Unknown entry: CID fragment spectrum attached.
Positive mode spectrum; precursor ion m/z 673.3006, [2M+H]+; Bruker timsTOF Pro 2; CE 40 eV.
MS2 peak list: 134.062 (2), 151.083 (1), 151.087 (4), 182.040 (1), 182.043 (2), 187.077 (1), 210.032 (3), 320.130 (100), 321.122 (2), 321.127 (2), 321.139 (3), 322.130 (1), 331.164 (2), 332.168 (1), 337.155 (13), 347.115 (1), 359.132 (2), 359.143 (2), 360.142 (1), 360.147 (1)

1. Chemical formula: C20H20N2O3
2. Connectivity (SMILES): Cc1ccc2c(CC(=O)NCc3cccc(C(N)=O)c3)coc2c1C
